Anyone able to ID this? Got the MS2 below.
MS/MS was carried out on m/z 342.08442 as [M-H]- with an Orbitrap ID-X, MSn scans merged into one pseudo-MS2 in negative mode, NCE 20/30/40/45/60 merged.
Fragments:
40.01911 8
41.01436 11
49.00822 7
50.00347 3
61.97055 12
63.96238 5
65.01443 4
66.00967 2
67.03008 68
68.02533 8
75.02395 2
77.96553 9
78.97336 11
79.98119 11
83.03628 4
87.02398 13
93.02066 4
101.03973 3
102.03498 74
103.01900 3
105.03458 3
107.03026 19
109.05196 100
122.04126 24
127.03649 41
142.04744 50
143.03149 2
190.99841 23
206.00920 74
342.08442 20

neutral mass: 343.0915
precursor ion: C13H14F2N5O2S-
fragments: 206.00920 C7H6F2NO2S-, 190.99841 C7H5F2O2S-, 127.03649 C7H5F2-, 109.05196 C4H5N4-, 107.03026 C7H4F-
formula: C13H15F2N5O2S
groups: sulfonamide, benzene ring, piperazine
smiles: O=S(=O)(c1cccc(C(F)F)c1)N1CCN(c2ncn[nH]2)CC1
name: 1-[3-(difluoromethyl)benzenesulfonyl]-4-(1H-1,2,4-triazol-3-yl)piperazine
